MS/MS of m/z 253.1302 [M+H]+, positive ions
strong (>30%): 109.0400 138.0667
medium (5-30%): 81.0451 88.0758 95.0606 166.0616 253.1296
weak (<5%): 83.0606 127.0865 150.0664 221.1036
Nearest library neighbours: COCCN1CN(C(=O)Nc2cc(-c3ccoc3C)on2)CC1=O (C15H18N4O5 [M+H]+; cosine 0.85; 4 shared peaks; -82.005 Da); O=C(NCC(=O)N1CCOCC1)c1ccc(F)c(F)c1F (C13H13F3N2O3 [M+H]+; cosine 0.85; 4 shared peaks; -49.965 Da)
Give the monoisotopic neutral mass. 252.1222
Top-ranked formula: C11H16N4O3
Functional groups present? amide, lactam, methoxy, pyrazole
Write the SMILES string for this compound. COCCN1CN(C(=O)c2ccnn2C)CC1=O
MS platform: Bruker timsTOF Pro 2
Energy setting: stepped 20/40/60 eV
CCS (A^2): 164.3
